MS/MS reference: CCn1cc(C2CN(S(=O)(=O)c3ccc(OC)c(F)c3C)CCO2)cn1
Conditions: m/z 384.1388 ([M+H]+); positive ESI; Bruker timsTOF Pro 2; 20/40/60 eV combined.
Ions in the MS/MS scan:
97.0763;18.2 [C5H9N2+] 125.0714;17.6 [C6H9N2O+] 139.0560;58.5 [C8H8FO+] 150.1034;46.3 155.0510;21.5 181.1217;100.0 203.0178;19.1 [C8H8FO3S+] 384.1391;86.4 [C17H23FN3O4S+]
CCS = 187.2
